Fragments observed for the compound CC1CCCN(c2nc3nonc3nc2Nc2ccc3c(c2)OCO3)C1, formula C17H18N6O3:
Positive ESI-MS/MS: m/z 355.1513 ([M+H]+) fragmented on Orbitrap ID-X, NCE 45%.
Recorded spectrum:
m/z 55.0541  37 C4H7+ | 70.0649  4 C4H8N+ | 83.0853  7 C6H11+ | 98.0962  100 C6H12N+ | 125.1072  8 | 137.0471  6 C7H7NO2+ | 150.1025  5 | 188.0455  7 | 198.0538  5 | 213.0533  5 | 215.0566  7 | 228.0523  15 C10H6N5O2+ | 254.0674  10 C12H8N5O2+ | 258.0623  6 C11H8N5O3+ | 285.0735  5 C12H9N6O3+ | 355.1519  8 C17H19N6O3+
